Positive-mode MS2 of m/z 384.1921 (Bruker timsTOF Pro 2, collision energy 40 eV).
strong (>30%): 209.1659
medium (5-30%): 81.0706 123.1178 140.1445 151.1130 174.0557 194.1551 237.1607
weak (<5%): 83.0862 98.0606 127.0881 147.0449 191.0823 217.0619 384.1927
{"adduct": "[M+H]+", "neutral_mass": "383.1845", "precursor_ion": "C21H26N3O4+", "formula": "C21H25N3O4", "rdbe": "11", "name": "3-[2-(1,3-dioxo-2,3-dihydro-1H-isoindol-2-yl)ethyl]-7,7,9-trimethyl-1,3-diazaspiro[4.5]decane-2,4-dione", "smiles": "CC1CC(C)(C)CC2(C1)NC(=O)N(CCN1C(=O)c3ccccc3C1=O)C2=O"}
